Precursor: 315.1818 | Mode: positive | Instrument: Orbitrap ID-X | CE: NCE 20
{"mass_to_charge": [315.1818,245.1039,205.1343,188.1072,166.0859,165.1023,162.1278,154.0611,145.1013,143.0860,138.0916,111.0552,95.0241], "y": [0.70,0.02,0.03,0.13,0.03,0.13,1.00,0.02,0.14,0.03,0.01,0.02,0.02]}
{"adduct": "[M+H]+", "neutral_mass": "314.1743", "formula": "C17H22N4O2", "precursor_ion": "C17H23N4O2+", "fragments": "188.1072 C12H14NO+; 162.1278 C11H16N+; 145.1013 C11H13+", "smiles": "COc1nn(C)cc1NC(=O)N1CCC(Cc2ccccc2)C1"}
